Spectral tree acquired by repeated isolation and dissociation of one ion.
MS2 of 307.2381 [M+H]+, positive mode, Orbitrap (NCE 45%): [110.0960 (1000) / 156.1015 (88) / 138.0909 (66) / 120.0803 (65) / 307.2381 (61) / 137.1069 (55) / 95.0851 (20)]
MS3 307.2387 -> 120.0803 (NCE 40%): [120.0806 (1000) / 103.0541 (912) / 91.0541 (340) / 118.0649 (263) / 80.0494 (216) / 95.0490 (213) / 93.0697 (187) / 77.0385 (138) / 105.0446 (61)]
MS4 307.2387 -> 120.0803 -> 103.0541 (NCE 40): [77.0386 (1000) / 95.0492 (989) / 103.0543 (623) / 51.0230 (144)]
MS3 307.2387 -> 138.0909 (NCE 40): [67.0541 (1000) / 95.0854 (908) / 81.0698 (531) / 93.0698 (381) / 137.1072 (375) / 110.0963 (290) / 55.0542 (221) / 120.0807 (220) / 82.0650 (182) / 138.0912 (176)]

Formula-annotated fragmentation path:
C18H31N2O2+ -(C10H21NO2)-> C8H10N+ -(H3N)-> C8H7+
C18H31N2O2+ -(C10H19NO)-> C8H12NO+
Formula	C18H30N2O2
Smiles	O=C(NC1CCC2(CCOCC2)CC1)C12CCCC1NCC2
Name	rac-(3aR,6aS)-N-{3-oxaspiro[5.5]undecan-9-yl}-octahydrocyclopenta[b]pyrrole-3a-carboxamide
